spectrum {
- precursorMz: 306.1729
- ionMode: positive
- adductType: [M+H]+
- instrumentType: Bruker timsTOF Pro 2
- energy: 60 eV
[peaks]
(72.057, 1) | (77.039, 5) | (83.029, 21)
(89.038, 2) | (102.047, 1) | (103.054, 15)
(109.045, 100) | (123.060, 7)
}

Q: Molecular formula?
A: C15H20FN5O
Q: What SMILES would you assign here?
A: CC(C)(C)CC(NC(=O)Cn1cnnn1)c1ccc(F)cc1
